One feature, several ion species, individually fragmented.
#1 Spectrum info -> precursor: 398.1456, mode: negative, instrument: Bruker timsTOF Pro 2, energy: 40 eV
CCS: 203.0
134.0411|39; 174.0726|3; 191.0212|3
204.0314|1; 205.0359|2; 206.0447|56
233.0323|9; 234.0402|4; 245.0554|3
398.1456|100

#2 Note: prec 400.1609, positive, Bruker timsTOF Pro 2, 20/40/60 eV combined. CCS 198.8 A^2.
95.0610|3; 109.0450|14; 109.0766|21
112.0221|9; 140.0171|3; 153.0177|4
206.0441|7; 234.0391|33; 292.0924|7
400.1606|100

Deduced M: 399.1529 from 398.1456 as [M-H]-; 399.1536 from 400.1609 as [M+H]+.
1. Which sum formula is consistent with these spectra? C20H22FN5OS
2. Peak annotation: from the [M-H]- precursor, 234.0402 C12H9FNOS-, 206.0447 C11H9FNS-
3. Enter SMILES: Cc1nc(Cc2ccc(F)cc2)sc1C(=O)N1CC(N)C(c2ccnn2C)C1
